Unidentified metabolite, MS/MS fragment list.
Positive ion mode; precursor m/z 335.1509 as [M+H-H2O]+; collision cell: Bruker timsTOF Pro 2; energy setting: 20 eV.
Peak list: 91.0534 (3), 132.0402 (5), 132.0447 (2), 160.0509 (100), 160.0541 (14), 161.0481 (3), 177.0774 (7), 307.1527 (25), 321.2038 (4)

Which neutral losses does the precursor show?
CO (carbon monoxide) to 307.1527
Top-ranked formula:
C19H20N4O3
Rings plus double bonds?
12
What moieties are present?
carboxylic acid, amide, benzene ring
Translate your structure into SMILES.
CCC(CNC(=O)c1ccc2c(c1)nnn2C)(C(=O)O)c1ccccc1
